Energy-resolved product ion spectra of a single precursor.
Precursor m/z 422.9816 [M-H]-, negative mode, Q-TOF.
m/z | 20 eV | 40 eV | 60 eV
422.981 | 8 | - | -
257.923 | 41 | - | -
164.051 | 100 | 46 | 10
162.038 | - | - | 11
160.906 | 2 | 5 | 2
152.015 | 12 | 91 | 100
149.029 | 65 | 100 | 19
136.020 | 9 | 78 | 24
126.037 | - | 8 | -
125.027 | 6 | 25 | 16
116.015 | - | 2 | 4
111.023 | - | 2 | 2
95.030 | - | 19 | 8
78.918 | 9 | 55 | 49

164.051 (C9H7FNO-) is most intense at low collision energy but is overtaken by 152.015 (C7H3FNO2-) at high collision energy.
Q: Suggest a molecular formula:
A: C17H14BrFN2O3S
Q: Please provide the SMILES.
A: C#CCOc1cc(F)ccc1NC(=O)C(C)NC(=O)c1ccc(Br)s1
Q: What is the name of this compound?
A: 2-[(5-bromothiophen-2-yl)formamido]-N-[4-fluoro-2-(prop-2-yn-1-yloxy)phenyl]propanamide
